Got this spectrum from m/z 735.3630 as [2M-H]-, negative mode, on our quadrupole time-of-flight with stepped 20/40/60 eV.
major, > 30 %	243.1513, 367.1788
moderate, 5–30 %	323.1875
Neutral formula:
C20H24N4O3
Annotated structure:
C1C(C(=O)Nc2ccn(CC(=O)O)n2)C2(CCC2)CN1Cc1ccccc1
What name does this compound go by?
2-(3-{6-benzyl-6-azaspiro[3.4]octane-8-amido}-1H-pyrazol-1-yl)acetic acid
